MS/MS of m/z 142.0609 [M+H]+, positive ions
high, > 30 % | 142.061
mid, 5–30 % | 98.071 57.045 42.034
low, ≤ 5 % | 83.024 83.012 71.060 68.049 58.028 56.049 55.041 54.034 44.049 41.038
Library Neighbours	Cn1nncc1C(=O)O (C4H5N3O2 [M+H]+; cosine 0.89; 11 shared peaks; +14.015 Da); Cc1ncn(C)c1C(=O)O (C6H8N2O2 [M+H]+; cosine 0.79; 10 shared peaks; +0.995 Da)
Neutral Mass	141.0538
Formula	C5H7N3O2
Fragments	98.071 C4H8N3+
Neutral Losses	CO2 (carbon dioxide) to 98.071
Groups	carboxylic acid
Smiles	c1(C)nnn(C)c1C(=O)O
Instrument	Orbitrap ID-X, MSn scans merged into one pseudo-MS2
Collision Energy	merged NCE 20/40/45/60
